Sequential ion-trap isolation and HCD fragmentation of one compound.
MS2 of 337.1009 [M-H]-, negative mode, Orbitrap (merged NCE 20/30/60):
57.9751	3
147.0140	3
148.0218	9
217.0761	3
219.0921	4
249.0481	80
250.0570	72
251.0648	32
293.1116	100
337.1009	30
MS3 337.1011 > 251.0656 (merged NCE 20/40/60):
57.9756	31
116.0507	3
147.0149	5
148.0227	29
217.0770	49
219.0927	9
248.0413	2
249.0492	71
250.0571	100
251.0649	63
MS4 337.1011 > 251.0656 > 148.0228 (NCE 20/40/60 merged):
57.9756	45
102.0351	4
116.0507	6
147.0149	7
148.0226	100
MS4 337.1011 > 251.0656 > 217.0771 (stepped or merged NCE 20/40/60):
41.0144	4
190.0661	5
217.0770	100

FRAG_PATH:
C19H17N2O2S- -(C4H6O2)-> C15H11N2S- -(H2S)-> C15H9N2-
FORMULA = C19H18N2O2S
SMILES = [nH]1c(SC(CC)C(=O)O)nc(-c2ccccc2)c1-c1ccccc1
